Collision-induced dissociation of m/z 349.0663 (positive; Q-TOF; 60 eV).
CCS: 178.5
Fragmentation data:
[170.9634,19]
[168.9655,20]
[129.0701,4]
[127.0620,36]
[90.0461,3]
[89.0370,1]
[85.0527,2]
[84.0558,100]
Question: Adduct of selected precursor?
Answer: [M+H]+
Question: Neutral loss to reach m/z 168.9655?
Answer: C8H12N4O
Question: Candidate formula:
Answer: C15H17BrN4O
Question: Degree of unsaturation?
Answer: 9
Question: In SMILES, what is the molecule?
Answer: C1CCCC1(NC(=O)c1cnnn1C)c1ccc(Br)cc1
Question: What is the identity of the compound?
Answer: N-[1-(4-bromophenyl)cyclopentyl]-1-methyl-1H-1,2,3-triazole-5-carboxamide
